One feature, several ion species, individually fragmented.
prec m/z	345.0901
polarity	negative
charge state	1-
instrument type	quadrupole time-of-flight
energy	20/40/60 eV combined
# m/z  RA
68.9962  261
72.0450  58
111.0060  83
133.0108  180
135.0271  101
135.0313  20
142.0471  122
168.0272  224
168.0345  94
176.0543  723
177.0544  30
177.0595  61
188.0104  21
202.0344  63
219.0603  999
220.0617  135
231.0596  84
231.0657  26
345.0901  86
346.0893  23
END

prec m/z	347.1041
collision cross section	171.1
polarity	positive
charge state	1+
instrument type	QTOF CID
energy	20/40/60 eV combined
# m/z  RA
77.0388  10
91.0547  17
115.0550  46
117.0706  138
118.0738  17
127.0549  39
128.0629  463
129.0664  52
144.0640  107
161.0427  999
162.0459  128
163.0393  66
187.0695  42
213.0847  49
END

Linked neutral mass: 346.0974 from 345.0901 as [M-H]-, 346.0968 from 347.1041 as [M+H]+
formula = C15H17F3N2O2S
fragments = from the [M-H]- precursor, 231.0596 C12H11N2OS-, 176.0543 C10H10NS-, 135.0271 C8H7S-, 133.0108 C5H3F2O2-, 68.9962 CF3-
smiles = CC(NC(=O)NCCC(O)C(F)(F)F)c1csc2ccccc12
